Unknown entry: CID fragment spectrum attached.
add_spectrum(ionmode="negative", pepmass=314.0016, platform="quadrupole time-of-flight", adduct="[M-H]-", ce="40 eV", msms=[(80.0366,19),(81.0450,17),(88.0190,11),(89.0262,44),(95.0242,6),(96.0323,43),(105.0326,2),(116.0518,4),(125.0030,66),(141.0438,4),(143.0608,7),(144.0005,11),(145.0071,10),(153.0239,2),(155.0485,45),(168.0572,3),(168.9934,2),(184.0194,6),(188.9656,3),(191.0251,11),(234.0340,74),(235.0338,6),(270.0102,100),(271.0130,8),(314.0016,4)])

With [M-H]- as the ion type, we get M = 314.0016 + 1.0073 = 315.0089.
Only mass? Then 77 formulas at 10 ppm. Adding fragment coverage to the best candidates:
C10H8ClFN5O2P +0.2 ppm, 95%
C8H11ClFN3O5S -1.0 ppm, 98%
C11H10ClN3O4S +2.6 ppm, 98%
C10H10N3O5PS +3.2 ppm, 97%
Rather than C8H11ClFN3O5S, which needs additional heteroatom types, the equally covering C11H10ClN3O4S is selected (+2.6 ppm, RDBE 8).
Top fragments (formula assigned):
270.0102 C10H9ClN3O2S-, loss of carbon dioxide (CO2)
234.0340 C10H8N3O2S-, loss of CHClO2
145.0071 C4H5N2O2S-, loss of C7H4ClNO2
88.0190 C6H2N-, loss of C5H7ClN2O4S
81.0450 C4H5N2-, loss of C7H4ClNO4S
Give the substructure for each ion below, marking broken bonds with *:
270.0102 *c1ccc(NS(=O)(=O)c2cn(C)cn2)cc1Cl
234.0340 *c1ccc(NS(=O)(=O)c2cn(C)cn2)cc1*
145.0071 *S(=O)(=O)c1cn(C)cn1
81.0450 *c1cn(C)cn1
Structure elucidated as Cn1cnc(S(=O)(=O)Nc2ccc(C(=O)O)c(Cl)c2)c1; its formula is C11H10ClN3O4S.
